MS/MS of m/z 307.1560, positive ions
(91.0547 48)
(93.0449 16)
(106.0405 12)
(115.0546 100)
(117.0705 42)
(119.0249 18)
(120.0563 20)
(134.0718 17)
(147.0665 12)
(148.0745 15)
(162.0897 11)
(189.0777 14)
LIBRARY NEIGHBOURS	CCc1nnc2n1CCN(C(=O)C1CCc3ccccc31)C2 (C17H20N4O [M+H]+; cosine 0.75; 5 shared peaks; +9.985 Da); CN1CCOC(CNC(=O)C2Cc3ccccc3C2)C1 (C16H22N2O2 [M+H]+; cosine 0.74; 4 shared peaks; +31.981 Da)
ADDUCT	[M+H]+
FORMULA	C18H18N4O
FRAGMENTS	117.0705 C9H9+, 115.0546 C9H7+, 91.0547 C7H7+
SMILES	Cc1nn(C)c2ncc(NC(=O)C3(c4ccccc4)CC3)cc12
INSTRUMENT	Bruker timsTOF Pro 2
COLLISION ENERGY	60 eV
CCS	178.8
